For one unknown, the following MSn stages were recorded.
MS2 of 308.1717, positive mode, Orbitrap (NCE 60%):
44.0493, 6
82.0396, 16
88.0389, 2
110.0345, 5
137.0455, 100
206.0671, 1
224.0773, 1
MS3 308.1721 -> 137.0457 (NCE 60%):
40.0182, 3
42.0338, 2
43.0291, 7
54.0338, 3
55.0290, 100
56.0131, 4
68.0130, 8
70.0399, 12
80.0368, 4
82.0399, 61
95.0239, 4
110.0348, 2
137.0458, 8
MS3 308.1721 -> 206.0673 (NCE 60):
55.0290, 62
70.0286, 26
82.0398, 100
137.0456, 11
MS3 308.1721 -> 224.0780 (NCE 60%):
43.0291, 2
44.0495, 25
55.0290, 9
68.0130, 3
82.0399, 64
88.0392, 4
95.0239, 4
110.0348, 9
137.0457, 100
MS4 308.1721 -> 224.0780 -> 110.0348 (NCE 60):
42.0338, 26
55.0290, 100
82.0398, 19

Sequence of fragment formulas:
C14H22N5O3+ -(C9H17NO2)-> C5H5N4O+
C14H22N5O3+ -(C6H14O)-> C8H8N5O2+
C14H22N5O3+ -(C6H12)-> C8H10N5O3+
In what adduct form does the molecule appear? [M+H]+
Which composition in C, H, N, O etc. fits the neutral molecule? C14H21N5O3
Can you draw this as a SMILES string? CC(C)CC(C)OC(=O)NC(C)c1nnc2c(=O)[nH]ccn12
